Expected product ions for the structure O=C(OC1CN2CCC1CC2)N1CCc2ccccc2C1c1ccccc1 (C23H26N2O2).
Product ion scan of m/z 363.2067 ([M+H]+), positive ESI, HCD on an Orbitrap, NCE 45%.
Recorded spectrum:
mz,intensity,formula
81.070,8,C6H9+
82.065,36,C5H8N+
91.054,7,C7H7+
105.034,40,
110.096,100,C7H12N+
115.054,12,C9H7+
154.086,8,C8H12NO2+
158.060,4,C10H8NO+
178.078,5,C14H10+
193.101,68,C15H13+
236.107,11,C16H14NO+
363.207,12,C23H27N2O2+
